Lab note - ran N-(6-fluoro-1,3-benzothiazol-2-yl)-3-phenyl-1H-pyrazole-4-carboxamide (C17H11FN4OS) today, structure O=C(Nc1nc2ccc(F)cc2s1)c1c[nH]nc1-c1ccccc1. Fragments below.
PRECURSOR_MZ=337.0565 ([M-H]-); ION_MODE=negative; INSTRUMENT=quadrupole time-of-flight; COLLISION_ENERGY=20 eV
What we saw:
167.009(100) 337.057(100) 143.062(45)
